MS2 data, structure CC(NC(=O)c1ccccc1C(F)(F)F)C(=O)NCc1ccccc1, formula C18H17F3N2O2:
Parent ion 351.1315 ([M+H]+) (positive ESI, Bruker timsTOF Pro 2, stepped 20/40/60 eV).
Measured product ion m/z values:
above 30% of base peak | 91.0554 145.0269 [C7H4F3+] 173.0222 [C8H4F3O+]
5-30% | 108.0817 216.0642 [C10H9F3NO+] 244.0585 [C11H9F3NO2+]
